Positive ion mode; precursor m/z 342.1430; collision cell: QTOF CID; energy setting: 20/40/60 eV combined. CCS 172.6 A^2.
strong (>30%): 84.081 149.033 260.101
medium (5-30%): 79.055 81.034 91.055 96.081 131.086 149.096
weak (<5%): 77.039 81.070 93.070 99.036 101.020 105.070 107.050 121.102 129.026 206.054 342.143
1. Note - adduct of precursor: [M+H]+
2. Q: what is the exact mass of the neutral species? 341.1351
3. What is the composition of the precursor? C16H19F3N3O2+
4. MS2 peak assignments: 260.101 C11H13F3N3O+; 149.033 C5H4F3N2+; 84.081 C5H10N+
5. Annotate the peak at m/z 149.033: C5H4F3N2+
6. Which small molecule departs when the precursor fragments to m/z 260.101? C5H6O
7. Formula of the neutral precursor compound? C16H18F3N3O2
8. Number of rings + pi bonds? 8
9. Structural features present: amide, furan, pyrazole, trifluoromethyl
10. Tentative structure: O=C(Cn1ccc(C(F)(F)F)n1)N1CCCCCC1c1ccco1
